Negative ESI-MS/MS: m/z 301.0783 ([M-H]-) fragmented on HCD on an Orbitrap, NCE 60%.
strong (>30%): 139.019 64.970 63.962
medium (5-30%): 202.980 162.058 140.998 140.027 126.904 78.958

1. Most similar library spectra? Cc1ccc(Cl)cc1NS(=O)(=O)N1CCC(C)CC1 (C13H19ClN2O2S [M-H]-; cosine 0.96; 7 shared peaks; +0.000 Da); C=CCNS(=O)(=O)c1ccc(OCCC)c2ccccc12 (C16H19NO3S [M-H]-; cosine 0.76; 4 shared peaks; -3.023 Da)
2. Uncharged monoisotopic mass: 302.0856
3. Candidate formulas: C13H19ClN2O2S (0.0 ppm), C12H19N2O3PS (+0.6 ppm), C11H12F6N2O (+0.6 ppm); 26 CHNOPSFCl formulas within 5 ppm
4. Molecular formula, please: C13H19ClN2O2S
5. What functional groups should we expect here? aniline nitrogen; sulfonamide; benzene ring; aryl chloride
6. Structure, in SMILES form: Cc1ccc(Cl)cc1NS(=O)(=O)N1CCCCCC1
